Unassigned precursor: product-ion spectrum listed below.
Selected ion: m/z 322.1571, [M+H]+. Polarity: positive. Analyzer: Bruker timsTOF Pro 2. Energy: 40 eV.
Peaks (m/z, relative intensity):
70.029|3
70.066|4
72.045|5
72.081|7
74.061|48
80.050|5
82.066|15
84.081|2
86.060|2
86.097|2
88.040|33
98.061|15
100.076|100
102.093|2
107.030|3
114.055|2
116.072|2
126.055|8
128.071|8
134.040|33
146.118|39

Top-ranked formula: C16H20FN3O3
Which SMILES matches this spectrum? CCOCC1CN(C(=O)NCc2ccc(C#N)c(F)c2)CCO1
